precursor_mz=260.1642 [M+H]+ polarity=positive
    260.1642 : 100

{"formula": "C16H21NO2", "instrument": "Orbitrap ID-X", "collision_energy": "NCE 20%"}
